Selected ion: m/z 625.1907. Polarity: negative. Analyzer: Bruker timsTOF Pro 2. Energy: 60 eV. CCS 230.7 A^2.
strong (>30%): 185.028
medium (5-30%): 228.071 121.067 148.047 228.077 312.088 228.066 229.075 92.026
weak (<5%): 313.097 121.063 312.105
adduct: [2M-H]-
formula: C14H19NO5S
precursor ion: C28H37N2O10S2-
smiles: CCOc1cccc(S(=O)(=O)N(CC)C2(C(=O)O)CC2)c1
